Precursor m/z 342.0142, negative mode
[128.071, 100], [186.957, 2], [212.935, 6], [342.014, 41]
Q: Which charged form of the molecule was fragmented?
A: [M-H]-
Q: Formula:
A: C14H15BrFNO3
Q: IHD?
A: 7
Q: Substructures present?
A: carboxylic acid; amide; benzene ring; pyrrolidine; aryl fluoride; aryl bromide
Q: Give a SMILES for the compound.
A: CC1(C(=O)O)CCN(C(=O)Cc2ccc(F)c(Br)c2)C1
Q: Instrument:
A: Bruker timsTOF Pro 2
Q: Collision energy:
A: 20 eV
Q: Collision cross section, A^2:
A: 182.3
